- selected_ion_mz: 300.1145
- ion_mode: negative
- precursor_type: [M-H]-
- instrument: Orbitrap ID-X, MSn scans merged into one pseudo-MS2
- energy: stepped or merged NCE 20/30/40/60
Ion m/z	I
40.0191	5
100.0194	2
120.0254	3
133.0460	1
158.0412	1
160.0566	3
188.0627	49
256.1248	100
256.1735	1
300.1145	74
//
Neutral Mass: 301.1227
Candidate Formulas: C11H17ClFN7 (-0.1 ppm), C9H24N3O4PS (-2.4 ppm), C16H16FN3O2 (-2.9 ppm), C8H18ClF2N7O (-3.9 ppm), C17H20NO2P (-4.6 ppm); 18 CHNOPSFCl formulas within 5 ppm
Formula: C16H16FN3O2
Precursor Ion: C16H15FN3O2-
Smiles: O=C(O)C1CCCN(c2ccc(-c3ccc(F)cc3)nn2)C1
